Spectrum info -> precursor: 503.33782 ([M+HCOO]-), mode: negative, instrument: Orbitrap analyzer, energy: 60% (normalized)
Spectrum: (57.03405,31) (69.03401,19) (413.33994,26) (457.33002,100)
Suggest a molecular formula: C29H46O4. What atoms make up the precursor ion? C30H47O6-. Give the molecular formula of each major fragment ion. 69.03401 C4H5O-; 57.03405 C3H5O-. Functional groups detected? carboxylic acid, ketone, alcohol, steroid-type tetracycle. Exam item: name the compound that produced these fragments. Platanic acid. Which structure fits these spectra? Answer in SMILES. CC(=O)C1CCC2(C(=O)O)CCC3(C)C(CCC4C5(C)CCC(O)C(C)(C)C5CCC43C)C12. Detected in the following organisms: Melaleuca ericifolia, Melaleuca leucadendra.
